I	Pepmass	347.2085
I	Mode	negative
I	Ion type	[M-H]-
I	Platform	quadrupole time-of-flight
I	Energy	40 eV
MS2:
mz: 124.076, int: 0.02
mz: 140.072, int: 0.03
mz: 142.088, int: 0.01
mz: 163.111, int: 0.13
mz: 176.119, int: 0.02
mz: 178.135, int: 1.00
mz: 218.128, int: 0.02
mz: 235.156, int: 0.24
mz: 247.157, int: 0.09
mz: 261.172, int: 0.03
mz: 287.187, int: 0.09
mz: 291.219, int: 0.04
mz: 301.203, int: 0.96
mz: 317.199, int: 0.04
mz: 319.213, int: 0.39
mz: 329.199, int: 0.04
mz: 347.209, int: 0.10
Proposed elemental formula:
C18H28N4O3
Detected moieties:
amide; lactam; alcohol; pyrazole
Which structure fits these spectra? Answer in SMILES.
Cn1nc(C2CCCCC2)cc1NC(=O)CN1CCCCC(O)C1=O
Compound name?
N-(3-cyclohexyl-1-methyl-1H-pyrazol-5-yl)-2-(3-hydroxy-2-oxoazepan-1-yl)acetamide
